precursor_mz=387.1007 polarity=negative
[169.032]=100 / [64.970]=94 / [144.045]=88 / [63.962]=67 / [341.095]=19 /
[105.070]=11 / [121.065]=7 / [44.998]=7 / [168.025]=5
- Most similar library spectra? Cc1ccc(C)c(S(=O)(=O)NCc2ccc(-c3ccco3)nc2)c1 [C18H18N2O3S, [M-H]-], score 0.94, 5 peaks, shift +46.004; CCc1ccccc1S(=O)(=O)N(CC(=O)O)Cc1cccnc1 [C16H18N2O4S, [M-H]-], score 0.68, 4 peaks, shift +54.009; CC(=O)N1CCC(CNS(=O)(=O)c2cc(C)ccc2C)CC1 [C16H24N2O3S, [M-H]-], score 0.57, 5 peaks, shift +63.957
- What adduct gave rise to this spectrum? [M+HCOO]-
- MONOISOTOPIC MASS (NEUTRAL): 342.1038
- Possible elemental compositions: C12H23ClN2O5S (+2.6 ppm), C18H18N2O3S (-3.8 ppm), C15H19ClF4O2 (+4.5 ppm); 45 CHNOPSFCl formulas within 5 ppm
- Determine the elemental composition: C18H18N2O3S
- Give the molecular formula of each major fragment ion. 341.095 C18H17N2O3S-; 169.032 C8H9O2S-; 168.025 C8H8O2S-; 144.045 C9H6NO-; 105.070 C8H9-; 64.970 HO2S-; 63.962 O2S-
- Output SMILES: S(=O)(=O)(NCc1cncc(-c2ccco2)c1)c1ccc(C)c(C)c1
- Instrument: Orbitrap ID-X
- Energy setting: NCE 60%
